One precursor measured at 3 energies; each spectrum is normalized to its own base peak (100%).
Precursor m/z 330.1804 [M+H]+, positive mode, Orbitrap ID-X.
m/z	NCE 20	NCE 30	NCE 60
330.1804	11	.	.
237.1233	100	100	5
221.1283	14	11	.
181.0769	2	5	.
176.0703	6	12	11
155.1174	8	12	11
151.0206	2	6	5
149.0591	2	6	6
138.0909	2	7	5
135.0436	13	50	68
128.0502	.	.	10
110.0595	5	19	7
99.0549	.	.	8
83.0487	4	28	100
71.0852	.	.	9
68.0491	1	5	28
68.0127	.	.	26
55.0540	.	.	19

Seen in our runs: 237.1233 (C12H17N2O3+) tops the low-energy scan, 83.0487 (C5H7O+) tops the high-energy scan.
formula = C18H23N3O3
smiles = CC1(C)CC(=O)CC(=NNC(=O)CCC(=O)Nc2ccccc2)C1
